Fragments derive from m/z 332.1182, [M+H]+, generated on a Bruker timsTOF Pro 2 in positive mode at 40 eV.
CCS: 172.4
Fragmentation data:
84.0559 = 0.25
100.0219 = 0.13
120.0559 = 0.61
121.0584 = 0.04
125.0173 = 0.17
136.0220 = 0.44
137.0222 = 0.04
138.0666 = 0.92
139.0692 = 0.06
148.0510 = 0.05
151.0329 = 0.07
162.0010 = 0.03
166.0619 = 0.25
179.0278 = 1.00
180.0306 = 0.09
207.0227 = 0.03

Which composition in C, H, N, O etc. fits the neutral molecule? C15H17N5O2S
Functional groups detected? amide; thiophene; pyrazole
Give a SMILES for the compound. CC(C)n1nccc1NC(=O)CCc1nc(-c2ccsc2)no1
